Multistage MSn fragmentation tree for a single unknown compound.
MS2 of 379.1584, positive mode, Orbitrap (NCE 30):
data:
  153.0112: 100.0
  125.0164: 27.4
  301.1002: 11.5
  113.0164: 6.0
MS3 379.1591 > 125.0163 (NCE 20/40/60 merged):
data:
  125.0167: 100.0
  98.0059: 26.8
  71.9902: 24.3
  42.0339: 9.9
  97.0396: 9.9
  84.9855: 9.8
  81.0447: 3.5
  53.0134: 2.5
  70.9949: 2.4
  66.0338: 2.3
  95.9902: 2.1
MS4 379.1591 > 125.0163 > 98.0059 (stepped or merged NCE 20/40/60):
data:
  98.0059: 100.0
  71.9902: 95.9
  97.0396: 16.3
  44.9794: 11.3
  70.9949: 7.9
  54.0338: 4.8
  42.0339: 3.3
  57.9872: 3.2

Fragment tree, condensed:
C21H23N4OS+ -(C16H18N2O)-> C5H5N2S+ -(CHN)-> C4H4NS+
Q: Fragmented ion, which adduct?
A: [M+H]+
Q: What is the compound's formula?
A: C21H22N4OS
Q: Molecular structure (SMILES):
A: N#Cc1c2c(c3c(c1NC(=O)CSc1ncccn1)CCCC3)CCCC2
